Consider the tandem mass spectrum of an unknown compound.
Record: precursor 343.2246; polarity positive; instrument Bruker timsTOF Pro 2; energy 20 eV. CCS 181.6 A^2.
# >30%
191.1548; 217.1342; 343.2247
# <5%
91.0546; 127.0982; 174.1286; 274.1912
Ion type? [M+H]+. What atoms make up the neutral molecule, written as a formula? C18H26N6O. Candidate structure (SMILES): CC(Cn1cncn1)NC(=O)NC1CN(Cc2ccccc2)CC1C.
